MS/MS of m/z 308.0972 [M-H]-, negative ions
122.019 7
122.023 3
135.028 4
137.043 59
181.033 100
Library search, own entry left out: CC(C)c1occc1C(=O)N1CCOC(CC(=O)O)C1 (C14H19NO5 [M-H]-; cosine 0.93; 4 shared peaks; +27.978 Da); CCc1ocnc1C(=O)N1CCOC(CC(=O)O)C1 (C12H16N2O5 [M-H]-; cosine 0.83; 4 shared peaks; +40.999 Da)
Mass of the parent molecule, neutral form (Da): 309.1035
Candidate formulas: C9H18F3NO7 (+3.0 ppm), C15H19NO4S (+3.2 ppm), C10H20ClN5O2S (+6.0 ppm), C8H19F3N3O4P (-6.6 ppm), C12H17F2NO6 (+6.7 ppm); 40 CHNOPSFCl formulas within 10 ppm
What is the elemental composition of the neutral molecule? C15H19NO4S
Precursor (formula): C15H18NO4S-
Tentative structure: Cc1ccsc1C1CC1C(=O)N1CCOC(CC(=O)O)C1
Instrument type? Bruker timsTOF Pro 2
CE: 40 eV
Collision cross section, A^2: 176.2
